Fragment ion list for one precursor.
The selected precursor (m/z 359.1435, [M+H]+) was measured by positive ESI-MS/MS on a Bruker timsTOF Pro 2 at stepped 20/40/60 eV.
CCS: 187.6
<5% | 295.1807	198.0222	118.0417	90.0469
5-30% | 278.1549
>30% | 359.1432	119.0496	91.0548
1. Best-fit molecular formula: C19H22N2O3S
2. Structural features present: amide; sulfonamide; benzene ring; piperidine
3. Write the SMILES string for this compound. NS(=O)(=O)Cc1cccc(C(=O)N2CCC(c3ccccc3)CC2)c1
